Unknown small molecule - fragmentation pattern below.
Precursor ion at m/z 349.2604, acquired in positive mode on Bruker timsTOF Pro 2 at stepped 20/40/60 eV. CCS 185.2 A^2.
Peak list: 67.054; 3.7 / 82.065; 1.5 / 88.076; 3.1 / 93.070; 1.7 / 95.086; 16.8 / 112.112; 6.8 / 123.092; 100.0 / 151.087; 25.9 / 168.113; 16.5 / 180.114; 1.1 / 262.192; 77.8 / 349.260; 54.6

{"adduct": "[M+H]+", "neutral_mass": "348.2525", "precursor_ion": "C19H33N4O2+", "fragments": "262.192 C15H24N3O+; 168.113 C8H14N3O+; 151.087 C8H11N2O+; 123.092 C7H11N2+; 112.112 C7H14N+; 95.086 C7H11+; 88.076 C4H10NO+; 67.054 C5H7+", "neutral_losses": "C4H9NO (morpholine) to 262.192", "formula": "C19H32N4O2", "rdbe": "6", "groups": "amide, tertiary amine, morpholine, pyrazole", "smiles": "Cc1nn(C)c(C)c1CC(=O)NCC1(N2CCOCC2)CCCCC1"}
